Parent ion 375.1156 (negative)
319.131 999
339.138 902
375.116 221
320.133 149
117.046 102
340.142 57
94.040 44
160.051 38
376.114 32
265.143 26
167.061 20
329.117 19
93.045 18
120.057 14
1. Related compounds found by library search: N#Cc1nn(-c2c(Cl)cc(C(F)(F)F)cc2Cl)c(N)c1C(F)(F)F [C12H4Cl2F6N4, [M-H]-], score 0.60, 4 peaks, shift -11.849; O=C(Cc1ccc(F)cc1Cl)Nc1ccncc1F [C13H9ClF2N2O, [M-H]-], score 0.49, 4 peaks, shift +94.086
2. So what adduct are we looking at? [M+Cl]-
3. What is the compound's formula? C17H17FN6O
4. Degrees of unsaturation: 12
5. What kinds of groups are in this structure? amide; pyridine; pyrrolidine; imidazole
6. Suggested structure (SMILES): O=C(NCC1CC(F)CN1c1cccnn1)c1ccc2nccn2c1
7. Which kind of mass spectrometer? Bruker timsTOF Pro 2
8. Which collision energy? 20/40/60 eV combined
9. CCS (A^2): 187.4
